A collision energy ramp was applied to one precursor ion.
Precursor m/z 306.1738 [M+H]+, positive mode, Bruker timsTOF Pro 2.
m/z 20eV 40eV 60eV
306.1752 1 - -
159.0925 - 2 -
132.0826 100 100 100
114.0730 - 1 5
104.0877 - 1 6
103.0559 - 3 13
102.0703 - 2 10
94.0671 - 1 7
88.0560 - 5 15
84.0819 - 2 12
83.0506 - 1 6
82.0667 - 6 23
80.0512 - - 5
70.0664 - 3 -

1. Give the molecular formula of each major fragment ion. 132.0826 C6H11FNO+, 103.0559 C5H8FO+, 102.0703 C5H9FN+, 88.0560 C4H7FN+, 84.0819 C5H10N+, 82.0667 C5H8N+
2. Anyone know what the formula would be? C15H20FN5O
3. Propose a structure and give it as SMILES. Cc1cccc(C)c1-n1nnnc1CN1CC(F)CC1CO
